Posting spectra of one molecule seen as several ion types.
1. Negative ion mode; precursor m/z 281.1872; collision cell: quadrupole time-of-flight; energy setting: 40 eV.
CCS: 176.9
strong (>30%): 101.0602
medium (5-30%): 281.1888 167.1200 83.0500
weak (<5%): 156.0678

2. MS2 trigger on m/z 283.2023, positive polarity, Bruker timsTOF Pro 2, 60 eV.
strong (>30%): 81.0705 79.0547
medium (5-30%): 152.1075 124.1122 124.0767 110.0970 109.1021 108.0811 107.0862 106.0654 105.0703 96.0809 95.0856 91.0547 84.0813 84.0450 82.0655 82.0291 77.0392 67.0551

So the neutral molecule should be 282.1945 from 281.1872 as [M-H]-, 282.1950 from 283.2023 as [M+H]+.
Formula: C15H26N2O3
Fragments: from the [M+H]+ precursor, 96.0809 C6H10N+; 81.0705 C6H9+; 79.0547 C6H7+; 77.0392 C6H5+; 67.0551 C5H7+
Smiles: C1CC(C2CC2)CCN1C(=O)NCC(C(=O)O)C(C)C
Name: 2-{[(4-cyclopropylpiperidine-1-carbonyl)amino]methyl}-3-methylbutanoic acid
